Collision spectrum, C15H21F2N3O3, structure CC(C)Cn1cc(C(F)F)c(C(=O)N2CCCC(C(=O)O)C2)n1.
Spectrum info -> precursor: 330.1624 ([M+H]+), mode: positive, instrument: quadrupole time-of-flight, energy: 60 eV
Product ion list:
strong (>30%): 127.031 145.022
medium (5-30%): 98.005 109.040 123.020 125.015 173.059 188.083
Ion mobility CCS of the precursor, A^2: 173.3
